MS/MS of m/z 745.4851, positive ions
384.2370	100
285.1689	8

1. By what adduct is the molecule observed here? [2M+Na]+
2. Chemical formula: C19H31N5O2
3. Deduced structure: Cc1cnn(C2CN(C(=O)CC3CCCN(C(=O)NCC(C)C)C3)C2)c1
4. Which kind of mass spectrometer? Bruker timsTOF Pro 2
5. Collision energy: 60 eV
6. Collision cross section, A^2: 281.0
